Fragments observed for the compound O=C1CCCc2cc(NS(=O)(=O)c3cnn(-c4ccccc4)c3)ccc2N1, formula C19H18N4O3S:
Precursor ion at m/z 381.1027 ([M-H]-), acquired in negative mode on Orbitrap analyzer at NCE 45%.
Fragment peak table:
mzs = { 50.0031, 92.0501, 141.0453, 143.0609, 173.0716, 174.0793, 290.1296, 381.1023 };
intensities = { 3, 2, 79, 100, 4, 10, 12, 4 };
ann = ["C3N-", "C6H6N-", "", "", "", "C10H10N2O-", "", "C19H17N4O3S-"]
